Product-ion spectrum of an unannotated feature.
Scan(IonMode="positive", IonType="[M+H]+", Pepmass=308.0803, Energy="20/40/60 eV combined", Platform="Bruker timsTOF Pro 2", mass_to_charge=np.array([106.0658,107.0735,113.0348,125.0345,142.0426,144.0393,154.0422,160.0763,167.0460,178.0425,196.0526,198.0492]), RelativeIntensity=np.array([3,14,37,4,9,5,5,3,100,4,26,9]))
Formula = C14H14ClN3O3
Smiles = Cc1ccc(NC(=O)CCn2[nH]c(=O)ccc2=O)cc1Cl
Name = N-(3-chloro-4-methylphenyl)-3-(3,6-dioxo-1,2,3,6-tetrahydropyridazin-1-yl)propanamide
